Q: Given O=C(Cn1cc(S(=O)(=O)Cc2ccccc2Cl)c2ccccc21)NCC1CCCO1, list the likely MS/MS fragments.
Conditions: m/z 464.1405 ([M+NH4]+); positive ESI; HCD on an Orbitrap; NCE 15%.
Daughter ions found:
peak_mz: 46.065 383.152 447.114
Relative intensity: 0.175 0.999 1.000
ion: [C2H8N+] - [C22H24ClN2O4S+]
